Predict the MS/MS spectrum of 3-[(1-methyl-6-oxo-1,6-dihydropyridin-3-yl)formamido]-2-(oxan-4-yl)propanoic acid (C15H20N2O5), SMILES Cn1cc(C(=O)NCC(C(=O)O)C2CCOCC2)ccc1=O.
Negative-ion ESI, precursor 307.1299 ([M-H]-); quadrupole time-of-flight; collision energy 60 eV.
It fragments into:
strong (>30%): 108.046 107.037
medium (5-30%): 143.071 125.061 151.051
weak (<5%): 125.057
